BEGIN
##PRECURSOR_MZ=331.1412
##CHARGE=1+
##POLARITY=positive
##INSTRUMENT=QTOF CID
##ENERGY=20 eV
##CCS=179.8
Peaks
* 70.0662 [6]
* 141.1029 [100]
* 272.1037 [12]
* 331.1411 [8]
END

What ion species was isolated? [M+H]+. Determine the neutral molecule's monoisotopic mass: 330.1328. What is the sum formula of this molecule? C16H18N4O4. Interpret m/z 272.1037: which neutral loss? C2H5NO. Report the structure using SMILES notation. CNC(=O)C1CCCN1Cc1nc(-c2ccc3c(c2)OCO3)no1.
